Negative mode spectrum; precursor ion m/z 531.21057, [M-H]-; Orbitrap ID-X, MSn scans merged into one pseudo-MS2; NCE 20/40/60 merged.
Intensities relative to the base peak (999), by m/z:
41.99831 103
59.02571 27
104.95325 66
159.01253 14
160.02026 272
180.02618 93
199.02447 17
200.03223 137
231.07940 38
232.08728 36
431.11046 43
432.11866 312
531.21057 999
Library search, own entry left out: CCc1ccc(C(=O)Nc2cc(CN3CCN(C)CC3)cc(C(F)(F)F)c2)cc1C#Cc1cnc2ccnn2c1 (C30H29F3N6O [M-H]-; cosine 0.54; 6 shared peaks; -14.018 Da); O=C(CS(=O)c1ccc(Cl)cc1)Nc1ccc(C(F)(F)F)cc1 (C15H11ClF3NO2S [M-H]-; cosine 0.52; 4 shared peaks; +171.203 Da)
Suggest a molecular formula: C29H27F3N6O
Any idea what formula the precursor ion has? C29H26F3N6O-
Interpreted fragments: 232.08728 C15H10N3-; 180.02618 C9H4F2NO-; 41.99831 CNO-
Motif-indicating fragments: 41.99831 = cyanate
From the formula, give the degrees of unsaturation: 18
What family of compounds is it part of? Benzene and substituted derivatives / Anilides
Detected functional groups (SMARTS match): amide, tertiary amine, benzene ring, piperazine, pyrazole, pyrimidine, trifluoromethyl
Inferred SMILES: c1cc(NC(=O)c2ccc(C)c(C#Cc3cnc4ccnn4c3)c2)cc(C(F)(F)F)c1CN1CCN(C)CC1
